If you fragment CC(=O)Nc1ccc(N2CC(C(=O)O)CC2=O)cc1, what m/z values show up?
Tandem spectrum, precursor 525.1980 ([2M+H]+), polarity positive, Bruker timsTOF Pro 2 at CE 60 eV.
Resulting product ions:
163.0875(100) [C9H11N2O+]; 263.1034(35) [C13H15N2O4+]; 221.0923(9) [C11H13N2O3+]; 175.0885(9) [C10H11N2O+]; 121.0758(7) [C7H9N2+]; 245.0933(7) [C13H13N2O3+]
217.0985(4) [C12H13N2O2+]
Ion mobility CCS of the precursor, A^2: 213.3
